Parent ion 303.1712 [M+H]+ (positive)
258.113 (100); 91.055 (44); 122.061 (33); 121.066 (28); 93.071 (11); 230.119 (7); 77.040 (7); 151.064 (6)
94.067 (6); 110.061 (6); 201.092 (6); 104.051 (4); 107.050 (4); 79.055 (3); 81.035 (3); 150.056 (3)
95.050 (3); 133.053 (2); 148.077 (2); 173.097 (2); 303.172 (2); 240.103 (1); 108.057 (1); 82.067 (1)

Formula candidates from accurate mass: C17H22N2O3 (+2.9 ppm), C15H24F2N2S (+3.6 ppm), C17H25ClF2 (+8.7 ppm), C14H23F5O (-9.9 ppm); 22 CHNOPSFCl formulas within 10 ppm
Formula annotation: C17H22N2O3
Diagnostic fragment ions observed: 77.040 = phenyl
How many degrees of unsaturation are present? 8
Suggested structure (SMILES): Cc1ccc(OCC(=O)NCC(c2ccco2)N(C)C)cc1
MS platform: Bruker timsTOF Pro 2
CE: stepped 20/40/60 eV
Collision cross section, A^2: 176.9
